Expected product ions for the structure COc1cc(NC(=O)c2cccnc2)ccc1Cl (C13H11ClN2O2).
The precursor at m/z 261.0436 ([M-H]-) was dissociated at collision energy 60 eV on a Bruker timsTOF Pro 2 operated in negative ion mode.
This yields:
mz: 167.9865, int: 1.00 "C7H3ClNO2-" | mz: 76.0193, int: 0.20 "C5H2N-" | mz: 78.0340, int: 0.17 "C5H4N-" | mz: 132.0094, int: 0.13 "C7H2NO2-" | mz: 102.0331, int: 0.05 | mz: 246.0218, int: 0.03 "C12H7ClN2O2-" | mz: 245.0113, int: 0.03 "C12H6ClN2O2-" | mz: 209.0344, int: 0.02
Ion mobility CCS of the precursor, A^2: 158.2
